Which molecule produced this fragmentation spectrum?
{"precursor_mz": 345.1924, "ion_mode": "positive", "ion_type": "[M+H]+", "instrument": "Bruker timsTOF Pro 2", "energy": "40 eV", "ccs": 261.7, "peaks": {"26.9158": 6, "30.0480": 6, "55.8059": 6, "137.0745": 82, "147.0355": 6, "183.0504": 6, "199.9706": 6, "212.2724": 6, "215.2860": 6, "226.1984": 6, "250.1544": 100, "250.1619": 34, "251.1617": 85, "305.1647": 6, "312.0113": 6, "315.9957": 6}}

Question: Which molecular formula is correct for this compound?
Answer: C18H24N4O3
Question: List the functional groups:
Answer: amide, methoxy, pyridine, pyrrolidine, pyrazole
Question: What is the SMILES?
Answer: COC1CC(COc2cccnc2)N(C(=O)c2c(C)nn(C)c2C)C1
